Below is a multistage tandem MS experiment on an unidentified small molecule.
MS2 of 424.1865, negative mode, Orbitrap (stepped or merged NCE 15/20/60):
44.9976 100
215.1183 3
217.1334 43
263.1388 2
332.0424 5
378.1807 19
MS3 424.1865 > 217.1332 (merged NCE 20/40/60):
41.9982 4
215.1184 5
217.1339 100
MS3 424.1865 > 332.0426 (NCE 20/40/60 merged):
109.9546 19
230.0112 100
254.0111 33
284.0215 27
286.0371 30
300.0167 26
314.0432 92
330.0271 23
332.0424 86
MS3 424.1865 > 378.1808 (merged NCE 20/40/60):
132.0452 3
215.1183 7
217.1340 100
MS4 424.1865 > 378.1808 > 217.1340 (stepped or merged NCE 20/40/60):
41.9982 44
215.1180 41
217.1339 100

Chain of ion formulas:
C23H26N3O5- -(C10H9NO4)-> C13H17N2O-
C23H26N3O5- -(CH2O2)-> C22H24N3O3- -(C9H7NO2)-> C13H17N2O-
{"adduct": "[M+HCOO]-", "formula": "C22H25N3O3", "smiles": "O=C(NCc1ccccc1)C1CCN(C(=O)NC2COc3ccccc32)CC1"}
